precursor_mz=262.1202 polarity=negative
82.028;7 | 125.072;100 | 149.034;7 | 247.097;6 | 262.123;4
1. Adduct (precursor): [M-H]-
2. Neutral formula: C13H17N3O3
3. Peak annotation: 247.097 C12H13N3O3-; 125.072 C6H9N2O-
4. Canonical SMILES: O=C(NCCc1ccco1)N1CC(=O)N(C2CC2)C1
5. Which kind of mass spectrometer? Bruker timsTOF Pro 2
6. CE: 20/40/60 eV combined
7. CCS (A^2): 166.8
